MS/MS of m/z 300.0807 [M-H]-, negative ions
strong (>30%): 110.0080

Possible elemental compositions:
C15H15N3O2S (-1.7 ppm), C16H16NO3P (+4.0 ppm), C9H21Cl2N5S (-5.0 ppm), C9H20ClN3O4S (+5.6 ppm), C18H11N3O2 (+9.5 ppm); 43 CHNOPSFCl formulas within 10 ppm
Elemental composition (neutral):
C15H15N3O2S
Peak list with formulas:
110.0080 C5H4NS-
In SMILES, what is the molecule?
c1(SCCC(=O)Nc2ccc(C(N)=O)cc2)ccccn1
Substance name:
4-[3-(pyridin-2-ylsulfanyl)propanamido]benzamide
Instrument:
Bruker timsTOF Pro 2
Collision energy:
40 eV
CCS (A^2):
175.7
